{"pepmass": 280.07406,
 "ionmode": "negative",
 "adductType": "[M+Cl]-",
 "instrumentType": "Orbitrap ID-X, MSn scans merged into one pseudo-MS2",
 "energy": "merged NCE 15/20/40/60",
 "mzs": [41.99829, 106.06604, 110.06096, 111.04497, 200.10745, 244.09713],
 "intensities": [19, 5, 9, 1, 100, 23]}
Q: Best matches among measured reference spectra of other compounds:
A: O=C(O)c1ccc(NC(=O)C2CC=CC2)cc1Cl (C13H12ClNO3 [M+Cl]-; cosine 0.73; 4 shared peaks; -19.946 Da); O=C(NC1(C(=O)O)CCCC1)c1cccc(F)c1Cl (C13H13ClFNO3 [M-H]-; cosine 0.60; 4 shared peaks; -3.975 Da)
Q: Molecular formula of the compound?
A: C14H15NO3
Q: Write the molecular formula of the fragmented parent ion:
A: C14H15ClNO3-
Q: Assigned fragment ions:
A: 244.09713 C14H14NO3-; 200.10745 C13H14NO-; 110.06096 C6H8NO-; 106.06604 C7H8N-; 41.99829 CNO-
Q: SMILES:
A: c1c(NC(=O)C2CC=CC2)ccc(C)c1C(=O)O
